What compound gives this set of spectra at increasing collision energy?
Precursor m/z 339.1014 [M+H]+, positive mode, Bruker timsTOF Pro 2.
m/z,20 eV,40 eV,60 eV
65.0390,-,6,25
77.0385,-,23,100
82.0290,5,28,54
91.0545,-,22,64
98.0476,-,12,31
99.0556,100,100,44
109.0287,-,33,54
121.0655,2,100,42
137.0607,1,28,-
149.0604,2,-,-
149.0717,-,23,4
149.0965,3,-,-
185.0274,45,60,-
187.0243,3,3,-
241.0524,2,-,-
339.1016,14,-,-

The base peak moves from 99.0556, C4H7N2O+, at the lowest energy to 77.0385, C6H5+, at the highest.
{"fragments": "185.0274 C8H9O3S+, 121.0655 C8H9O+, 99.0556 C4H7N2O+, 98.0476 C4H6N2O+, 91.0545 C7H7+, 82.0290 C4H4NO+, 77.0385 C6H5+, 65.0390 C5H5+", "formula": "C15H18N2O5S", "smiles": "CCOc1ccc(S(=O)(=O)C(C)C(=O)Nc2cc(C)no2)cc1", "name": "2-(4-ethoxybenzenesulfonyl)-N-(3-methyl-1,2-oxazol-5-yl)propanamide"}
